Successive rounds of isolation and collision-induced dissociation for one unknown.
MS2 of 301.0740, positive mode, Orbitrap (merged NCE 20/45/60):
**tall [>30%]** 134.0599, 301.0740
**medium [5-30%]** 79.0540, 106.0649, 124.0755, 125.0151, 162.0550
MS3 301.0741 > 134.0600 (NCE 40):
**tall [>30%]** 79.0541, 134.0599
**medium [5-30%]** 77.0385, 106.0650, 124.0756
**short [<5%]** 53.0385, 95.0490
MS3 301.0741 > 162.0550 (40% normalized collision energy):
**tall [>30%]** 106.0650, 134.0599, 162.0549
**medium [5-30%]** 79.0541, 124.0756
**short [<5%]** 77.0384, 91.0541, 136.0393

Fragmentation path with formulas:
C16H14ClN2O2+ -(C8H6ClNO)-> C8H8NO+
C16H14ClN2O2+ -(C7H6ClN)-> C9H8NO2+
Question: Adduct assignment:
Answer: [M+H]+
Question: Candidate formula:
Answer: C16H13ClN2O2
Question: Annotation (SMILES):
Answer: Cc1ccc2oc(C(=O)NCc3ccc(Cl)cc3)cc2n1
